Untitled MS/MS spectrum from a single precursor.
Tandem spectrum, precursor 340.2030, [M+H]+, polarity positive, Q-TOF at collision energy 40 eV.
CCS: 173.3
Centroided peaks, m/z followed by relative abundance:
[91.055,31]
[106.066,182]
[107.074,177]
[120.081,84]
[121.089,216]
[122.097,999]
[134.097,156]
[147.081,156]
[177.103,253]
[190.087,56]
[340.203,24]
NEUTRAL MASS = 339.1947
FORMULA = C20H25N3O2
GROUPS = urea, benzene ring, pyridine
SMILES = CC(C)(CNC(=O)NCC1CCOc2ccccc21)c1ccncc1
NAME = 3-[(3,4-dihydro-2H-1-benzopyran-4-yl)methyl]-1-[2-methyl-2-(pyridin-4-yl)propyl]urea
